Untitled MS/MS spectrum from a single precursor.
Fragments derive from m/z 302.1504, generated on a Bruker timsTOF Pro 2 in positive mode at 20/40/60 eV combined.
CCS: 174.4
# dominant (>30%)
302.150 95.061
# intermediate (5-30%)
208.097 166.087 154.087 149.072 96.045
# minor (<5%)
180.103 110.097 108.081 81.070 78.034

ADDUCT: [M+H]+
PRECURSOR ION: C16H20N3O3+
FRAGMENTS: 208.097 C11H14NO3+, 166.087 C9H12NO2+, 154.087 C8H12NO2+, 149.072 C8H9N2O+, 96.045 C5H6NO+, 95.061 C5H7N2+, 81.070 C6H9+, 78.034 C5H4N+
FORMULA: C16H19N3O3
GROUPS: amide; imide; pyridine
NAME: 3-(1,3-dioxo-octahydro-1H-isoindol-2-yl)-N-(pyridin-4-yl)propanamide
SMILES: O=C(CCN1C(=O)C2CCCCC2C1=O)Nc1ccncc1
